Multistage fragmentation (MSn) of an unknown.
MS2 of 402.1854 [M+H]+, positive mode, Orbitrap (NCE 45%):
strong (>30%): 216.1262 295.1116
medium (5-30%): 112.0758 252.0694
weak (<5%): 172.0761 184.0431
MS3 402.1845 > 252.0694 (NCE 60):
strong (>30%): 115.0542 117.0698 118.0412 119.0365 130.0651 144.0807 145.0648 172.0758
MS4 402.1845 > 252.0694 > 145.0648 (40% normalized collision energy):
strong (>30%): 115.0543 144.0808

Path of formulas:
C21H28N3O3S+ -(C9H14N2)-> C12H14NO3S+ -(C2H5NO2S)-> C10H9O+
Question: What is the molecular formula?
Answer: C21H27N3O3S
Question: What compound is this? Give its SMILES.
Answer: c1cc(C)nc(CCN2CCC(C(=O)c3ccc(NS(C)(=O)=O)cc3)CC2)c1
